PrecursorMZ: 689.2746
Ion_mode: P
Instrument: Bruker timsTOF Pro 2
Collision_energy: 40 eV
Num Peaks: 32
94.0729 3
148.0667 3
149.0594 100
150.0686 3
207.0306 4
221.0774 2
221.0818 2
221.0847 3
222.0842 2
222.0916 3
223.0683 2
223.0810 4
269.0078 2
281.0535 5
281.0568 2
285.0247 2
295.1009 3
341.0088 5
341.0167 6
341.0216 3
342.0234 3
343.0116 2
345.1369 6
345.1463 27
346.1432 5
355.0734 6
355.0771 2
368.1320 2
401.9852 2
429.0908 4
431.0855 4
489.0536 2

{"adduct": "[2M+H]+", "formula": "C16H19F3N2O3", "fragments": "281.0535 C13H8F3N2O2+, 149.0594 C9H9O2+", "smiles": "COc1cc(C(=O)N(C)C2CCN(CC(F)(F)F)C2=O)ccc1C"}
